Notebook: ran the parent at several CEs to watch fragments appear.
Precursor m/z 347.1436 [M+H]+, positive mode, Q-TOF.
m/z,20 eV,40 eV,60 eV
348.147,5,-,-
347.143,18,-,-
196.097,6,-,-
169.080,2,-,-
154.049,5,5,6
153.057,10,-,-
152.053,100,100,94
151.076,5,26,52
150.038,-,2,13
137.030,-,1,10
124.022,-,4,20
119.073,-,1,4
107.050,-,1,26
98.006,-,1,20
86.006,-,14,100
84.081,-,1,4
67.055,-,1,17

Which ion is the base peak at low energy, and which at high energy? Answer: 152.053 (C8H10NS+) and 86.006 (C3H4NS+), respectively.
Label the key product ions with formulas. 152.053 C8H10NS+; 151.076 C9H11O2+; 150.038 C8H8NS+; 137.030 C7H7NS+; 124.022 C6H6NS+; 107.050 C7H7O+; 98.006 C4H4NS+; 86.006 C3H4NS+. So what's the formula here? C18H22N2O3S. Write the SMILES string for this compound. COc1ccc(CC(=O)NC2(c3nccs3)CCCC2)cc1OC. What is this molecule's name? 2-(3,4-dimethoxyphenyl)-N-[1-(1,3-thiazol-2-yl)cyclopentyl]acetamide.
